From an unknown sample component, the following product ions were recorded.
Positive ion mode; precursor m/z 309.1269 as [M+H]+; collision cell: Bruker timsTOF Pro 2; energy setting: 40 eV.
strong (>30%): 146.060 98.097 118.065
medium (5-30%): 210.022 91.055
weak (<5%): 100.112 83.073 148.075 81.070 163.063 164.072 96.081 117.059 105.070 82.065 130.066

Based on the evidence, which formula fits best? C15H20N2O3S
Q: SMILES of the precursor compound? CC1(C)CCN(S(=O)(=O)c2ccc3c(c2)C(=O)NCC3)C1
